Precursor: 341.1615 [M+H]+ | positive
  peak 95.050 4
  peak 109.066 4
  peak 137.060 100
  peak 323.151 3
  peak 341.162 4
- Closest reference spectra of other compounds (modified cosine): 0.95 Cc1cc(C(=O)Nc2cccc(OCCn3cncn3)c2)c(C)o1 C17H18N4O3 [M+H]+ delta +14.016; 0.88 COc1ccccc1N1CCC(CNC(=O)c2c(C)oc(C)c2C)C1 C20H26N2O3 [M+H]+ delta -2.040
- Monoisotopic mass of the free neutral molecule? 340.1535
- Empirical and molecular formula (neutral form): C18H20N4O3
- Annotated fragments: 137.060 C8H9O2+; 109.066 C7H9O+; 95.050 C6H7O+
- Functional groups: amide, benzene ring, furan
- Candidate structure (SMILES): c1ncnn1CCOc1cccc(NC(=O)c2c(C)oc(C)c2C)c1
- MS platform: Bruker timsTOF Pro 2
- Collision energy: 20/40/60 eV combined
- Collision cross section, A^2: 179.6
